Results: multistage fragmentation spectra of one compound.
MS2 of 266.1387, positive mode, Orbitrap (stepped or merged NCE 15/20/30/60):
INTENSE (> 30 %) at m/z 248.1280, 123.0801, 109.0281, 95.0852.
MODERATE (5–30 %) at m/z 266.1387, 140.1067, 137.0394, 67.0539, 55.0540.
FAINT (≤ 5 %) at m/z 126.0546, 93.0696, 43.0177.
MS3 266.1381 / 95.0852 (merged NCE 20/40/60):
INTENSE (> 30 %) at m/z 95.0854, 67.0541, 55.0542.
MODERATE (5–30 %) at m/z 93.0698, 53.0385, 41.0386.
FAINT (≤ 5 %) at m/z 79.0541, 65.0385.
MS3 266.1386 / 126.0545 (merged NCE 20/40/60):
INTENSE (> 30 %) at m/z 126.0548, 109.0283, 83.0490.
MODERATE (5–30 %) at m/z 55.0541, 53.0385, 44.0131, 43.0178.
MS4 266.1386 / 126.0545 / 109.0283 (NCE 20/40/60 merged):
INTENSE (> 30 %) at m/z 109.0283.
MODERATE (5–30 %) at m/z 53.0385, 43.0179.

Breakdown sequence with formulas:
C14H20NO4+, minus C7H9NO4 gives C7H11+
C14H20NO4+, minus C8H12O2 gives C6H8NO2+, minus H3N gives C6H5O2+
adduct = [M+H]+
formula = C14H19NO4
smiles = Cc1occc1C(=O)NC1CCCCCC1C(=O)O
